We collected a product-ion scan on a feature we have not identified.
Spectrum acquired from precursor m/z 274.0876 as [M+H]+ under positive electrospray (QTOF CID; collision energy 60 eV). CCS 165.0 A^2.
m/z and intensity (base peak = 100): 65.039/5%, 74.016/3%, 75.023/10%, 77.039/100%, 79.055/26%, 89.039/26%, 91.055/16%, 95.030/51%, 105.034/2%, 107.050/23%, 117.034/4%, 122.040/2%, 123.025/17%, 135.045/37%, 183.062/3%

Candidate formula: C15H12FNO3. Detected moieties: carboxylic acid; amide; benzene ring; aryl fluoride. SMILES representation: O=C(O)c1cccc(CNC(=O)c2cccc(F)c2)c1.
